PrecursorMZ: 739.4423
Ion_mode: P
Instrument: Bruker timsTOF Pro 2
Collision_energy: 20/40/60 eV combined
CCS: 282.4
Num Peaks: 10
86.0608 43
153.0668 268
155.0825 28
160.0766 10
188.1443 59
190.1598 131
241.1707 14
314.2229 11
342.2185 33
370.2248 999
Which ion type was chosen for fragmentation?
[2M+H]+
How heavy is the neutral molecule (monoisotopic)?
369.2165
Give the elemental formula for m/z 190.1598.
C13H20N+
Which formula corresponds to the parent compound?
C20H27N5O2
Unsaturation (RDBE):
10
Best-matching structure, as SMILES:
CN(C)C(=O)Cn1cc(C(=O)N2CCc3ccc(C(C)(C)C)cc3C2)nn1
State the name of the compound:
2-[4-(7-tert-butyl-1,2,3,4-tetrahydroisoquinoline-2-carbonyl)-1H-1,2,3-triazol-1-yl]-N,N-dimethylacetamide
